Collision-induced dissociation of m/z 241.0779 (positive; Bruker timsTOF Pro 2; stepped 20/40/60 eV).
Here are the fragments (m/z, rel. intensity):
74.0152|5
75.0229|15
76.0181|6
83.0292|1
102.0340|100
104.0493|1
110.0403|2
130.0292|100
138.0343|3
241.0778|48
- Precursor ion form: [M+H]+
- Suggest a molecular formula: C14H9FN2O
- What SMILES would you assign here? c1ccc(NC(=O)c2cccc(C#N)c2)c(F)c1
